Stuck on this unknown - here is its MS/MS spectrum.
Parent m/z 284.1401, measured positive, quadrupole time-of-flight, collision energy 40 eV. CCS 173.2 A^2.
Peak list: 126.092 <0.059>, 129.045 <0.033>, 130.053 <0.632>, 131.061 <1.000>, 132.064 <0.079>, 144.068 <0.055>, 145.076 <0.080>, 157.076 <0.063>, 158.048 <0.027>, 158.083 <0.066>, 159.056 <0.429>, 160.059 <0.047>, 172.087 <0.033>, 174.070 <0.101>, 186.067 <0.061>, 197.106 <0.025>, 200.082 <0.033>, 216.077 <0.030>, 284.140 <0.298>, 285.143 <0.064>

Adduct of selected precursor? [M+H]+. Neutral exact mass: 283.1321. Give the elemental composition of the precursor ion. C16H18N3O2+. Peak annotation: 200.082 C11H10N3O+; 186.067 C10H8N3O+; 172.087 C10H10N3+; 159.056 C9H7N2O+; 131.061 C8H7N2+; 130.053 C8H6N2+; 129.045 C8H5N2+; 126.092 C7H12NO+. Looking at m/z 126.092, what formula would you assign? C7H12NO+. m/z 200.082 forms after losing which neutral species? C5H8O. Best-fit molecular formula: C16H17N3O2. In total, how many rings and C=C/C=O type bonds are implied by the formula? 10. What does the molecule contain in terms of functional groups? amide, pyridine. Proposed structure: O=C(c1cnc2cnccc2c1)N1CCOCC2(CC2)C1.
